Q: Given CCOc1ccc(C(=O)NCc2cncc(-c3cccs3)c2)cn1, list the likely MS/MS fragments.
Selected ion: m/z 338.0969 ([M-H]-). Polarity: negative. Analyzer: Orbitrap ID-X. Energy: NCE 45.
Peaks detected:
41.998 <121> <CNO-> / 76.019 <350> <C5H2N-> / 76.024 <55> / 93.021 <92> <C5H3NO-> / 94.029 <1000> <C5H4NO-> / 121.016 <118> <C6H3NO2-> / 160.022 <755> <C9H6NS-> / 215.028 <464> <C11H7N2OS-> / 267.060 <58> / 338.096 <90> <C18H16N3O2S->
